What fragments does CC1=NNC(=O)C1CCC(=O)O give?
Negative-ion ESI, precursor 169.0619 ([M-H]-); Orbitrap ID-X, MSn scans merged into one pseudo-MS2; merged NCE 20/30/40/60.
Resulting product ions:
STRONG (over 30%): 59.0133 [C2H3O2-]	97.0404 [C4H5N2O-]	169.0612 [C7H9N2O3-]. MEDIUM (5 to 30%): 41.0029 [C2HO-]	41.9982 [CNO-]	65.9983 [C3NO-]	69.0343 [C4H5O-]	71.0133 [C3H3O2-]	109.0404 [C5H5N2O-]	125.0716 [C6H9N2O-]	151.0506 [C7H7N2O2-]. WEAK (up to 5%): 67.0187 [C4H3O-].
